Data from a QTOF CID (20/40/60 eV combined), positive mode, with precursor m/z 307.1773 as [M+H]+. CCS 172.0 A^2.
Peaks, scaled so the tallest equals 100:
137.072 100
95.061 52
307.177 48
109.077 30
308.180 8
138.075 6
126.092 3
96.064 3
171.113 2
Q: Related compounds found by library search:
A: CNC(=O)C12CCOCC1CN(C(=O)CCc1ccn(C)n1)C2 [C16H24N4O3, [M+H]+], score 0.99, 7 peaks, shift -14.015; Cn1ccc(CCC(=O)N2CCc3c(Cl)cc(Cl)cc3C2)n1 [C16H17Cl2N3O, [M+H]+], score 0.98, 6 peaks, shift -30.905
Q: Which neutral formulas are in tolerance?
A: C13H27N2O4P (-2.7 ppm), C15H22N4O3 (+2.7 ppm), C9H23N8O2P (+6.1 ppm); 16 CHNOPSFCl formulas within 10 ppm
Q: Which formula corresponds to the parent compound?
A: C15H22N4O3
Q: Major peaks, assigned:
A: 137.072 C7H9N2O+, 109.077 C6H9N2+, 95.061 C5H7N2+
Q: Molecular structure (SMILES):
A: Cn1ccc(CCC(=O)N2CC3COCCC3(C(N)=O)C2)n1
Q: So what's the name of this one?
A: (3aR,7aR)-2-[3-(1-methyl-1H-pyrazol-3-yl)propanoyl]-octahydropyrano[3,4-c]pyrrole-7a-carboxamide
